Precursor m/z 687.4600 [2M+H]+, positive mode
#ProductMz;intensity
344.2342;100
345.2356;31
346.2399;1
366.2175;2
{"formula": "C20H29N3O2", "rdbe": "8", "instrument": "Bruker timsTOF Pro 2", "collision_energy": "20 eV", "ccs": "277.9"}
